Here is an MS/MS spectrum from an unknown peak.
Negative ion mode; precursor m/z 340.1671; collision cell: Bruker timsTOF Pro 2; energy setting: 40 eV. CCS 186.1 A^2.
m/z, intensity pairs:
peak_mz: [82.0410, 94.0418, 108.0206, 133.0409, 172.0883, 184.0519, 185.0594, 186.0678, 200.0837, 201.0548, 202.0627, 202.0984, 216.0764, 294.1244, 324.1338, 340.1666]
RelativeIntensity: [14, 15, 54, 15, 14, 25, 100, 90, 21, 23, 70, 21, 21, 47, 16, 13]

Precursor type [M-H]-; M(neutral) = 340.1671 + 1.0073 = 341.1744 Da.
Of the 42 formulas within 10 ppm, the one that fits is C19H23N3O3 (+1.3 ppm, RDBE 10).
Interpreting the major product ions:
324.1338 C18H18N3O3-, loss of CH4
294.1244 C17H16N3O2-, loss of C2H6O
216.0764 C11H10N3O2-, loss of C8H12O
202.0984 C11H12N3O-, loss of C8H10O2
200.0837 C11H10N3O-, loss of C8H12O2
186.0678 C10H8N3O-, loss of C9H14O2
108.0206 C4H2N3O-, loss of C15H20O2
The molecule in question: 2-(cyclopent-2-en-1-yl)-N-{1-[(2,3-dimethoxyphenyl)methyl]-1H-pyrazol-5-yl}acetamide (C19H23N3O3), SMILES COc1cccc(Cn2nccc2NC(=O)CC2C=CCC2)c1OC.
